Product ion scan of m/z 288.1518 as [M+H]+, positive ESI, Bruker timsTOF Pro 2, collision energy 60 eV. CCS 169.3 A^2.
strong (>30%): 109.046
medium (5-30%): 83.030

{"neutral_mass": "287.1434", "candidate_formulas": "C16H21N3S (-3.8 ppm), C16H18FN3O (+3.9 ppm), C12H24ClF2NO2 (-6.4 ppm), C13H22FN3OS (-7.8 ppm), C7H22ClN7O3 (-9.5 ppm); 16 CHNOPSFCl formulas within 10 ppm", "formula": "C16H18FN3O", "diagnostic_ions": "109.046 = fluorobenzyl", "rdbe": "9", "groups": "amide, benzene ring, pyrazole, aryl fluoride", "smiles": "Cn1ccc(NC(=O)C2(c3cccc(F)c3)CCCC2)n1"}
